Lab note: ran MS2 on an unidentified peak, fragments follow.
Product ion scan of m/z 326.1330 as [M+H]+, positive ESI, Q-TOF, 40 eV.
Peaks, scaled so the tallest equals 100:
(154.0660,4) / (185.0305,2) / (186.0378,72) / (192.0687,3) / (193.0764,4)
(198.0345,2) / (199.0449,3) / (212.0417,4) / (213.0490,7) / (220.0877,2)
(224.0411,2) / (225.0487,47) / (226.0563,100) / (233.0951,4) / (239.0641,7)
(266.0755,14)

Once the [M+H]+ adduct is accounted for, M = 326.1330 - 1.0073 = 325.1257 Da.
Accurate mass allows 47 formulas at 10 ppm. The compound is C18H19N3OS (+2.6 ppm, 11 rings plus double bonds).
Fragment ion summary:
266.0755 C15H12N3S+, loss of C3H8O
239.0641 C14H11N2S+, loss of C4H9NO
226.0563 C13H10N2S+, loss of C5H10NO
225.0487 C13H9N2S+, loss of C5H11NO
213.0490 C12H9N2S+, loss of C6H11NO
212.0417 C12H8N2S+, loss of C6H12NO
154.0660 C11H8N+, loss of C7H12N2OS
Portions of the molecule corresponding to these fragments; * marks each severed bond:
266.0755 *Cc1nc(-c2cn(CCC#N)c3ccccc23)cs1
239.0641 *CCn1cc(-c2csc(C*)n2)c2ccccc21
ID: CC(C)OCc1nc(-c2cn(CCC#N)c3ccccc23)cs1  FORMULA: C18H19N3OS
